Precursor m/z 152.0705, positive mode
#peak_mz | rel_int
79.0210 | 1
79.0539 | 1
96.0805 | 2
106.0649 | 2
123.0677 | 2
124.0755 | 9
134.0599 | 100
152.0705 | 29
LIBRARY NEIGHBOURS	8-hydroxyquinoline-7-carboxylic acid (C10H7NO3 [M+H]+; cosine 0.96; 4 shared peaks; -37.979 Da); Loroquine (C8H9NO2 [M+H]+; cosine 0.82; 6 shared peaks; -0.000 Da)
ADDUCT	[M+H-H2O]+
FORMULA	C8H11NO3
CLASS	Pyridines and derivatives / Pyridoxines
NP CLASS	Alkaloids; Nicotinic acid alkaloids; Pyridine alkaloids
SMILES	c1nc(C)c(O)c(CO)c1CO
NAME	pyridoxine
REPORTED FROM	Homo sapiens, Escherichia coli
INSTRUMENT	Orbitrap ID-X
COLLISION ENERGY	NCE 20
